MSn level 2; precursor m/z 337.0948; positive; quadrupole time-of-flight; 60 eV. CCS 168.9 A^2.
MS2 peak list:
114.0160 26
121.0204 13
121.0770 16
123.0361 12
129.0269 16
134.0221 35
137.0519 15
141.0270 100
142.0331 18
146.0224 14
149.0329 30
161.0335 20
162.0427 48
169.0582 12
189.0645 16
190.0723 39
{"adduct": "[M+H]+", "neutral_mass": "336.0868", "precursor_ion": "C12H16F3N4O2S+", "fragments": "189.0645 C8H8F3N2+, 146.0224 C6H3F3N+", "formula": "C12H15F3N4O2S", "rdbe": "6", "groups": "aniline nitrogen, nitrile, sulfonamide, pyridine, trifluoromethyl", "smiles": "CCNc1ncc(S(=O)(=O)NCC(C)C#N)cc1C(F)(F)F", "name": "N-(2-cyano-2-methylethyl)-6-(ethylamino)-5-(trifluoromethyl)pyridine-3-sulfonamide"}
